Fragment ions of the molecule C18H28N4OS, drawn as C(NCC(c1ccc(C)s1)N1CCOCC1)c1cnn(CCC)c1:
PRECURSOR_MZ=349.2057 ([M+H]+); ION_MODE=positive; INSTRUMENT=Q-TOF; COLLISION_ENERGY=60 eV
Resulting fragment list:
strong (>30%): 81.045 111.027
medium (5-30%): 123.093 113.023 77.038 95.059
weak (<5%): 125.044 78.046 200.085 67.054 91.053 123.027 125.005 66.047 125.012 131.060 97.012 108.057
Ion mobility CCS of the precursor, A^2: 182.3
